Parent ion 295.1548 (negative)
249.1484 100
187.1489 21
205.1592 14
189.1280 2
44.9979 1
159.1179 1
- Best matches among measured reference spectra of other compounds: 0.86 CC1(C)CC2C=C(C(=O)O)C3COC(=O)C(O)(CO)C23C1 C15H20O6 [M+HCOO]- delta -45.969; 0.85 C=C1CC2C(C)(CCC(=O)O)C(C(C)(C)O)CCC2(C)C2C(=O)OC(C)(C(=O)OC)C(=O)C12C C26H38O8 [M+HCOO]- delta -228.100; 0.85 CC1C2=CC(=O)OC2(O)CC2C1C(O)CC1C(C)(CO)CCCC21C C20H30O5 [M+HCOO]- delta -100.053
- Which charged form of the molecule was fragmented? [M+HCOO]-
- Possible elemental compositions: C15H22O3 (-1.2 ppm), C10H23ClN4O (+2.2 ppm), C8H22N6OS (-3.9 ppm); 6 CHNOPSFCl formulas within 5 ppm
- So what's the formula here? C15H22O3
- Calculated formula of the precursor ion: C16H23O5-
- Peak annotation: 249.1484 C15H21O3-, 205.1592 C14H21O-, 187.1489 C14H19-
- What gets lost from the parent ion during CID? CH2O2 (formic acid from the adduct) to 249.1484
- Which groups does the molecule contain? carboxylic acid, alcohol
- Predicted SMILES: CC1CCC2C(C(=O)O)=CC3(O)CC(C)(C)CC123
- Which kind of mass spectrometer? Orbitrap ID-X
- CE: NCE 15/20/60 merged
